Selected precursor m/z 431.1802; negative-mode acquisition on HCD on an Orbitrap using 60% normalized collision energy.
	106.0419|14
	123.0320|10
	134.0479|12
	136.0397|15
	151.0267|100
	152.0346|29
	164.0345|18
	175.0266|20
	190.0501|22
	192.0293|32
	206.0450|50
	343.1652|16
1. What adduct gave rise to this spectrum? [M+HCOO]-
2. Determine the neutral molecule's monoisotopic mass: 386.1842
3. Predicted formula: C21H26N2O5
4. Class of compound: Benzoxazines / Benzoxazinones
5. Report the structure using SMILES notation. C1(=O)COc2c(cc(O)cc2C(O)CNC(C)(C)Cc2ccc(OC)cc2)N1
6. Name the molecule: Olodaterol
